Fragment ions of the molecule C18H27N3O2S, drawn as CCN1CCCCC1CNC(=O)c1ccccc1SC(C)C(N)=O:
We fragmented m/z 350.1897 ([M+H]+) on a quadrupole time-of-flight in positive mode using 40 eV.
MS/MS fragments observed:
Abundant, over 30% at m/z 163.022 126.128 112.113.
Less abundant, 5 to 30% at m/z 350.191 152.017 135.027 81.071 72.082.
CCS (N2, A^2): 177.2
